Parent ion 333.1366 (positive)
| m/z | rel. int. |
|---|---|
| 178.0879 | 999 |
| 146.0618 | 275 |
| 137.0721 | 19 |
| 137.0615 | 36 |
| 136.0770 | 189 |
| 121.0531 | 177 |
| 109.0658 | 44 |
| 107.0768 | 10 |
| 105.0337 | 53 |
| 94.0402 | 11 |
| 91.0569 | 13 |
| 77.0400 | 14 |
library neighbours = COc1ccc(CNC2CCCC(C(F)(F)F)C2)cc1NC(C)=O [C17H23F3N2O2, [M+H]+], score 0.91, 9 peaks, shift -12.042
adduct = [M+H]+
neutral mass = 332.1292
candidate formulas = C18H21ClN2O2 (+0.5 ppm), C12H22F2O8 (+3.2 ppm), C14H25N2O3PS (-9.1 ppm); 66 CHNOPSFCl formulas within 10 ppm
formula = C18H21ClN2O2
precursor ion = C18H22ClN2O2+
fragments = 178.0879 C10H12NO2+; 146.0618 C9H8NO+; 136.0770 C8H10NO+
smiles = COc1ccc(CNCc2ccc(C)c(Cl)c2)cc1NC(C)=O
instrument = Bruker timsTOF Pro 2
collision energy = 40 eV
ccs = 251.0
